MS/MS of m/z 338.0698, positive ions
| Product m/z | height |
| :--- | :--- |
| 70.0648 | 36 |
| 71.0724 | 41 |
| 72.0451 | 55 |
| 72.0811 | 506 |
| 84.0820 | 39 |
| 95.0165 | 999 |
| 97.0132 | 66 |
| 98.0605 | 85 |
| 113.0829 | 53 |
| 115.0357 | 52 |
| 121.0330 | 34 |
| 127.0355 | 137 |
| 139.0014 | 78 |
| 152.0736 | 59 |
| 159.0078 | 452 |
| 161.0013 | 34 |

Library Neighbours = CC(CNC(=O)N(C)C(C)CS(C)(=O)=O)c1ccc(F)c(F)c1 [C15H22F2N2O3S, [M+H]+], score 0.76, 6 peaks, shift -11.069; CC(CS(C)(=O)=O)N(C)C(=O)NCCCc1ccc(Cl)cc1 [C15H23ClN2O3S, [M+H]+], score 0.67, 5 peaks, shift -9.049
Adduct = [M+H]+
Neutral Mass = 337.0618
Formula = C13H17F2NO3S2
Precursor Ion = C13H18F2NO3S2+
Smiles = CC(CS(C)(=O)=O)N(C)C(=O)CSc1ccc(F)c(F)c1
Instrument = Bruker timsTOF Pro 2
Collision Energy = 60 eV
Ccs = 166.9
